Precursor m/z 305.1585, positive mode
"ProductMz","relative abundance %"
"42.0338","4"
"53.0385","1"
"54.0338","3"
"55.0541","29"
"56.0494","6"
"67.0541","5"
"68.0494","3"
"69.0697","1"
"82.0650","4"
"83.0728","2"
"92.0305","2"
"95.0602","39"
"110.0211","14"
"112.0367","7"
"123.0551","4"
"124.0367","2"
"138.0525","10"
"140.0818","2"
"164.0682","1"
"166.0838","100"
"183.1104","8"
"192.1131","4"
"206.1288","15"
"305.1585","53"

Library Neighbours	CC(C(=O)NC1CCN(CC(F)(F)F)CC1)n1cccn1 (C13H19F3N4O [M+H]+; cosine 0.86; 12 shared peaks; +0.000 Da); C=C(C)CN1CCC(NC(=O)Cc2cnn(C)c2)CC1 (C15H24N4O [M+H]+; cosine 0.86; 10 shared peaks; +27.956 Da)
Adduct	[M+H]+
Neutral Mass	304.1511
Formula	C13H19F3N4O
Smiles	Cn1cc(CC(=O)NC2CCN(CC(F)(F)F)CC2)cn1
Name	2-(1-methyl-1H-pyrazol-4-yl)-N-[1-(2,2,2-trifluoroethyl)piperidin-4-yl]acetamide
Instrument	Orbitrap ID-X, MSn scans merged into one pseudo-MS2
Collision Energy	NCE 20/30/40/60 merged
